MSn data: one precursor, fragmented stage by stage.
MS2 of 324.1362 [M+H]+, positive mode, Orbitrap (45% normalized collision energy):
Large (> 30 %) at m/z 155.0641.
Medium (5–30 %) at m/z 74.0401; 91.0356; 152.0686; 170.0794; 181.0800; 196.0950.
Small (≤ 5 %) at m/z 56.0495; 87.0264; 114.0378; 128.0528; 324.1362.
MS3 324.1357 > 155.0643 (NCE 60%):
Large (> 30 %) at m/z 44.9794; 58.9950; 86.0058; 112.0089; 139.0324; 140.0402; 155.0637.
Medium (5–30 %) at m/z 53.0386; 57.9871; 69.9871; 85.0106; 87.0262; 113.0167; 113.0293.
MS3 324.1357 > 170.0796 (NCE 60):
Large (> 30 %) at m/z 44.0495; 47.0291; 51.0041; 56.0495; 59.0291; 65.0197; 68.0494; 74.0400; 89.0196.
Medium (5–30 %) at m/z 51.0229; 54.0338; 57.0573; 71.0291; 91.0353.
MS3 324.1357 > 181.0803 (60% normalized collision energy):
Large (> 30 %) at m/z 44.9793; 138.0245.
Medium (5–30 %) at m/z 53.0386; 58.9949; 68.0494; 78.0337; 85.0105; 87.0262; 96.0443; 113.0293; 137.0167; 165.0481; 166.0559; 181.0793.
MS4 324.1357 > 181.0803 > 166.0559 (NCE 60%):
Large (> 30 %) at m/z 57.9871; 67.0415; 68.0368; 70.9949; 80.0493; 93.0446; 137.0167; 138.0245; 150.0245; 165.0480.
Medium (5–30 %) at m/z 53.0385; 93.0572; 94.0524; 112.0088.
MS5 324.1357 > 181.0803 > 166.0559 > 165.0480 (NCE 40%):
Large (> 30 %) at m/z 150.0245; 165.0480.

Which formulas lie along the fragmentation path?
C13H21F3N3OS+ -(C6H10F3NO)-> C7H11N2S+
C13H21F3N3OS+ -(C7H10N2S)-> C6H11F3NO+
{"formula": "C13H20F3N3OS", "smiles": "CCc1cnc(N2CCN(CC(C)(O)C(F)(F)F)CC2)s1"}
